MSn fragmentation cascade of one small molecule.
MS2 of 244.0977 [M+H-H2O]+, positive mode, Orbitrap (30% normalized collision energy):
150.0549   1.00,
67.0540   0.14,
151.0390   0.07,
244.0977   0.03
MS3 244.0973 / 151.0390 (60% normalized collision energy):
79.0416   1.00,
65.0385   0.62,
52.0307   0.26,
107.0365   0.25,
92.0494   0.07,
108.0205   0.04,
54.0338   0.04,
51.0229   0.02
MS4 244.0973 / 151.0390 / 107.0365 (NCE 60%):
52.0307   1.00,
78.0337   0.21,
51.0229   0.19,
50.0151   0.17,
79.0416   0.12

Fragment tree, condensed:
C14H14NO3+, minus C6H7N gives C8H7O3+
{"formula": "C14H15NO4", "name": "4-(cyclopent-3-ene-1-amido)-2-methoxybenzoic acid", "smiles": "COc1cc(NC(=O)C2CC=CC2)ccc1C(=O)O"}
